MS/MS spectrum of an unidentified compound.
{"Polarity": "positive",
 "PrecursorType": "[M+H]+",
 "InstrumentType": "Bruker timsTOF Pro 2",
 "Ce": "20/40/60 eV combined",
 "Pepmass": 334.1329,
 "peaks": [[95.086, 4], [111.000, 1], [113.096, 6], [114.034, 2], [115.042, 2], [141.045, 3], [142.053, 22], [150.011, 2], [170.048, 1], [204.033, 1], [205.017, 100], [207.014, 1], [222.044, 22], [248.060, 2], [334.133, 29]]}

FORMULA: C17H20ClN3O2
NAME: 1-(4-chlorophenyl)-N-[1-(oxan-4-yl)ethyl]-1H-pyrazole-3-carboxamide
SMILES: CC(NC(=O)c1ccn(-c2ccc(Cl)cc2)n1)C1CCOCC1
